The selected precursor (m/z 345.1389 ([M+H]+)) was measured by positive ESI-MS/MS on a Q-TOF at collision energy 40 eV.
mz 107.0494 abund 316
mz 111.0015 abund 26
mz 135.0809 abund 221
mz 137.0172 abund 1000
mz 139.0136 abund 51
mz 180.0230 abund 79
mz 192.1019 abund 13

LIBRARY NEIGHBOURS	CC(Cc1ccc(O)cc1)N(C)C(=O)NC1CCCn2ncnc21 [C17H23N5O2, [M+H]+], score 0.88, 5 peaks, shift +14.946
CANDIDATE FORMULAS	C13H23ClF2N2O4 (+0.5 ppm), C12H24O11 (-0.7 ppm), C17H20N4O2S (+2.7 ppm), C13H26ClFN2O3S (-5.9 ppm), C20H22FO2P (-7.3 ppm); 73 CHNOPSFCl formulas within 10 ppm
FORMULA	C17H20N4O2S
FRAGMENTS	137.0172 C6H5N2S+; 135.0809 C9H11O+; 107.0494 C7H7O+
SMILES	CC(Cc1ccc(O)cc1)N(C)C(=O)NCc1cn2ccsc2n1
